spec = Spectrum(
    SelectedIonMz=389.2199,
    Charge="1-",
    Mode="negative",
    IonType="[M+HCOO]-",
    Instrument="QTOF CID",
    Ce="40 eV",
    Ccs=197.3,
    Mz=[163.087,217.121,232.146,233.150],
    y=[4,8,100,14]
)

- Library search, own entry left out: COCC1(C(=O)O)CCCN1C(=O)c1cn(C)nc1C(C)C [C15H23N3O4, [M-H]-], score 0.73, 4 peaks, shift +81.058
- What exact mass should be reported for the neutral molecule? 344.2212
- Assigned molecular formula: C19H28N4O2
- Label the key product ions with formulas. 232.146 C13H18N3O-; 163.087 C9H11N2O-
- Annotation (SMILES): C1CCCC1NC(=O)N1CCCC(C(=O)NC(C)c2ccncc2)C1
